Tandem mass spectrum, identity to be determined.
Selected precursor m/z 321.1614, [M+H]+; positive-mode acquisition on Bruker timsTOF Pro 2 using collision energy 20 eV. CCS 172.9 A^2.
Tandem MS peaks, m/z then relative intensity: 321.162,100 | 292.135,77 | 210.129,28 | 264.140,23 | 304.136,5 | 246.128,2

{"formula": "C17H21FN2O3", "smiles": "COc1cccc(C2CCN(C(=O)C3CNC(=O)C3)CC2)c1F", "name": "4-[4-(2-fluoro-3-methoxyphenyl)piperidine-1-carbonyl]pyrrolidin-2-one"}
